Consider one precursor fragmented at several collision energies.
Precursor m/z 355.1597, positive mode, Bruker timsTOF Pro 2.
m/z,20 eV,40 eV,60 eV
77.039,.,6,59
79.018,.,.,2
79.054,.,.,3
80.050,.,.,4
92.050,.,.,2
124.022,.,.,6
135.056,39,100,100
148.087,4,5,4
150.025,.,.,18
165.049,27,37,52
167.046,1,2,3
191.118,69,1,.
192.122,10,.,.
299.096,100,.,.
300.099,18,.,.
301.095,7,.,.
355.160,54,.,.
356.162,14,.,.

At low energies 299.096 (C15H15N4OS+) dominates the spectrum; 135.056 (C7H7N2O+) does so at high energies.
Question: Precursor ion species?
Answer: [M+H]+
Question: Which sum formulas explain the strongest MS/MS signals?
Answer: 299.096 C15H15N4OS+, 191.118 C11H15N2O+, 165.049 C8H9N2S+, 150.025 C7H6N2S+, 135.056 C7H7N2O+, 77.039 C6H5+
Question: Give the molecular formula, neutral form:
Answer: C19H22N4OS
Question: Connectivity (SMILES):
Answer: CN(C(=O)c1cc(C2CC2)n(C(C)(C)C)n1)c1nc2ccccc2s1
